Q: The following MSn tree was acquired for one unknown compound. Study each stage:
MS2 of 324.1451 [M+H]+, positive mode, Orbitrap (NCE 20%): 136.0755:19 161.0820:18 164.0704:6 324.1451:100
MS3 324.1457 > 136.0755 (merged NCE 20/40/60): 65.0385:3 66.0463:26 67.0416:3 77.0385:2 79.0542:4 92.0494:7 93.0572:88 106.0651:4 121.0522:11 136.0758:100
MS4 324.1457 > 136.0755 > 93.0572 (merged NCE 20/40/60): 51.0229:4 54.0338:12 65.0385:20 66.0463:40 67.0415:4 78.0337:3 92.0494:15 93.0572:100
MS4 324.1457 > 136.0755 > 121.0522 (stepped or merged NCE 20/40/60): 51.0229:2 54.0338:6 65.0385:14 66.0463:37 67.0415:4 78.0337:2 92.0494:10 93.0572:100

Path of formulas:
C17H18N5O2+ -(C9H8N4O)-> C8H10NO+ -(C2H3O)-> C6H7N+
C17H18N5O2+ -(C9H8N4O)-> C8H10NO+ -(CH3)-> C7H7NO+
State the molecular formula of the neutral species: C17H17N5O2
Structure, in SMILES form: c1cc2nnc(C3CC3)n2nc1C(=O)Nc1ccc(OC)cc1C
